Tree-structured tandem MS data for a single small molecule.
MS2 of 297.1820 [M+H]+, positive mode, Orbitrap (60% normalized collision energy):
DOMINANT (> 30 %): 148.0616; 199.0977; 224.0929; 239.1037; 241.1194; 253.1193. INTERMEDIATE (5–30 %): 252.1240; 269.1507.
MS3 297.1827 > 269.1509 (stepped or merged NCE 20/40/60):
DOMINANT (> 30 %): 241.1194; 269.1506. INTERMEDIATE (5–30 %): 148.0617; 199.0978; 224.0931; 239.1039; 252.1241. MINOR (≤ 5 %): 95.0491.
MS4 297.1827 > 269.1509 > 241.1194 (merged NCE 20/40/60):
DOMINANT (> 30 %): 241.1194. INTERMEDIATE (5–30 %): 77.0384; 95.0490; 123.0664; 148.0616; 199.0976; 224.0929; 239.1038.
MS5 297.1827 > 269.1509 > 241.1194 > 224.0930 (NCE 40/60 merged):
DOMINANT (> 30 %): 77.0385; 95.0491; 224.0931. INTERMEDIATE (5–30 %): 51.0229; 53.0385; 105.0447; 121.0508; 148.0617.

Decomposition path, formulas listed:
C16H21N6+ -(C2H4)-> C14H17N6+ -(C2H4)-> C12H13N6+ -(H3N)-> C12H10N5+
Question: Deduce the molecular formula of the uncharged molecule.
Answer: C16H20N6
Question: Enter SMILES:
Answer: CCN(CC)c1nc(Nc2ccccc2)c2cnn(C)c2n1
